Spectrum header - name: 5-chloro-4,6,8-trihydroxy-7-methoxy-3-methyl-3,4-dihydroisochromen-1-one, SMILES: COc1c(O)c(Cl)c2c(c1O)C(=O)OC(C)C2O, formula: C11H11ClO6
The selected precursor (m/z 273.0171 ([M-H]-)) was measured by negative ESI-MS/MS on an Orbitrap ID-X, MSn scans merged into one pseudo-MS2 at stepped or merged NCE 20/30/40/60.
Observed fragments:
strong (>30%): 94.0059 122.0009 149.9958 257.9923 273.0159
medium (5-30%): 65.0031 66.0110 119.0138 121.0294 149.0244 150.0322 177.9906 178.0269 194.0216
weak (<5%): 92.9981 122.0373 133.0295 135.0088 166.0271 222.0163
